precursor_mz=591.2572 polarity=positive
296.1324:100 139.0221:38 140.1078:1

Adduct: [2M+H]+
Neutral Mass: 295.1242
Formula: C15H21NO3S
Rdbe: 6
Smiles: Cc1scc(C(=O)N2CCCC(CCC(=O)O)C2)c1C
Instrument: Bruker timsTOF Pro 2
Collision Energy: 40 eV
Ccs: 229.4
